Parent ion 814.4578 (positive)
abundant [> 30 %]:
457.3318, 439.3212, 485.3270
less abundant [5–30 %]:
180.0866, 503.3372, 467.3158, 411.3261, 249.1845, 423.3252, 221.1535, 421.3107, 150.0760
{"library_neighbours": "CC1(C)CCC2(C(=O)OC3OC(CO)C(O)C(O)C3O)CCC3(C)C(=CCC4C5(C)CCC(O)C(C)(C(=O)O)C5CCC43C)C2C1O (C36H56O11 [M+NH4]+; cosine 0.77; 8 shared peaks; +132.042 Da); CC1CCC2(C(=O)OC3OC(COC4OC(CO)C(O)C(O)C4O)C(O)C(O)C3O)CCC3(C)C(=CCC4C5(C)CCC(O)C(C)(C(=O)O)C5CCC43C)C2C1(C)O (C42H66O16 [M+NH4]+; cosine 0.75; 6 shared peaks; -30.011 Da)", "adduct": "[M+NH4]+", "neutral_mass": "796.4245", "formula": "C41H64O15", "np_class": "Terpenoids / Triterpenoids", "name": "Dianchinenoside B", "smiles": "CC1(C)CCC2(C(=O)OC3OC(CO)C(O)C(O)C3O)C(O)CC3(C)C(=CCC4C5(C)CCC(OC6OCC(O)C(O)C6O)C(C)(C(=O)O)C5CCC43C)C2C1", "instrument": "Orbitrap ID-X", "collision_energy": "NCE 15"}
